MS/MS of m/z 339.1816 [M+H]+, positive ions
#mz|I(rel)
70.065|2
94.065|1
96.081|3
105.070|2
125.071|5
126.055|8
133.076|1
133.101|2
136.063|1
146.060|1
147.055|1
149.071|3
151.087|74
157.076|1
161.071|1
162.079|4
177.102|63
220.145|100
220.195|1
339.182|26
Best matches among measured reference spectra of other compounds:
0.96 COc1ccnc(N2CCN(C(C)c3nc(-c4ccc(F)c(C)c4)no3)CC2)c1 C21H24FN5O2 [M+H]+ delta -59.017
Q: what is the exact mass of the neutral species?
338.1743
Top-ranked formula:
C19H22N4O2
For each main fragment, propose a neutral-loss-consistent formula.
220.145 C12H18N3O+, 177.102 C10H13N2O+, 151.087 C8H11N2O+
Structure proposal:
COc1ccnc(N2CCN(C(C)c3nc4ccccc4o3)CC2)c1
Which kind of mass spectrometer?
Orbitrap ID-X
CE:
merged NCE 20/30/60
